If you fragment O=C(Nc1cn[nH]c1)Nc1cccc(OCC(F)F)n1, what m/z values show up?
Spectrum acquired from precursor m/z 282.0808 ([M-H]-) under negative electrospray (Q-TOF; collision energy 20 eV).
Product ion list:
intense (30-100%) at m/z 82.0414 [C3H4N3-] 108.0206 [C4H2N3O-].
moderate (5-30%) at m/z 133.0404 [C7H5N2O-] 173.0511 199.0657 282.0806 [C11H10F2N5O2-].
faint (0-5%) at m/z 133.0441.
